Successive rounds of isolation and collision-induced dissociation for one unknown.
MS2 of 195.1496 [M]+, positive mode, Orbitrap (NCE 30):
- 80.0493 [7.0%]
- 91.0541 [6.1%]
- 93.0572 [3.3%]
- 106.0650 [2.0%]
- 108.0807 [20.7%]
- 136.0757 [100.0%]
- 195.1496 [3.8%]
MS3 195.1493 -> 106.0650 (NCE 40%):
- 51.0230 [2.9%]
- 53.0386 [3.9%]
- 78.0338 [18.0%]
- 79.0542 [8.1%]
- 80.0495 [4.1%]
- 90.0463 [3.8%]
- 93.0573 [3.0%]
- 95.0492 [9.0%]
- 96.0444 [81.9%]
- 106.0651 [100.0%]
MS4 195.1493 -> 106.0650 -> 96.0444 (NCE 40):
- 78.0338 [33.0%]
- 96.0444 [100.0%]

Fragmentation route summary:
C11H19N2O+ -(C4H11NO)-> C7H8N+
{"formula": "C11H19N2O+", "class": "N-alkylpyrrolidines", "name": "Oxotremorine M", "smiles": "C[N+](C)(C)CC#CCN1CCCC1=O"}
